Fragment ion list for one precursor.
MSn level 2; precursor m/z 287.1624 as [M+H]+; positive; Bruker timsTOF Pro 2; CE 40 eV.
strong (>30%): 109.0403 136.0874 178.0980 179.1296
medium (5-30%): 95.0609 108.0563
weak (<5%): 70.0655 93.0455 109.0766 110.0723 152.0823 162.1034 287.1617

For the [M+H]+ case the neutral comes to 287.1624 - 1.0073 = 286.1551 Da.
Of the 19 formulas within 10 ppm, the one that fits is C14H18N6O (+3.2 ppm, RDBE 9).
Fragment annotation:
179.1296 C9H15N4+, loss of C5H4N2O
178.0980 C9H12N3O+, loss of C5H7N3
152.0823 C7H10N3O+, loss of C7H9N3
136.0874 C7H10N3+, loss of C7H9N3O
110.0723 C5H8N3+, loss of C9H11N3O
109.0403 C5H5N2O+, loss of C9H14N4
108.0563 C5H6N3+, loss of C9H13N3O
95.0609 C5H7N2+, loss of C9H12N4O
Substructures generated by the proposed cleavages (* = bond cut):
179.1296 *N1CCN(c2ccnc(C)n2)CC1
178.0980 *CCN(CC*)C(=O)c1cc(C)n[nH]1
110.0723 *N(*)c1ccnc(C)n1
109.0403 *C(=O)c1cc(C)n[nH]1
Final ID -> Cc1cc(C(=O)N2CCN(c3ccnc(C)n3)CC2)[nH]n1 | C14H18N6O
